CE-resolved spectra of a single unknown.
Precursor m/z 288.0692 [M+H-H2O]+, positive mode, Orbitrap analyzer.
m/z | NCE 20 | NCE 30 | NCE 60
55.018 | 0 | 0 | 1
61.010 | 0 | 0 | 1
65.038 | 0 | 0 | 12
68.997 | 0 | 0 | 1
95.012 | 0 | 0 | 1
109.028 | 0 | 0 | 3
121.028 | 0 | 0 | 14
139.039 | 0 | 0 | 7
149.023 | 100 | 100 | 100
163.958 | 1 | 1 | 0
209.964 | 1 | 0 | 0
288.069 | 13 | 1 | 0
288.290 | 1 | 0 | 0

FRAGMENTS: 149.023 C8H5O3+, 121.028 C7H5O2+, 65.038 C5H5+
FORMULA: C15H15NO4S
SMILES: CC(O)(CNC(=O)c1ccc2c(c1)OCO2)c1cccs1
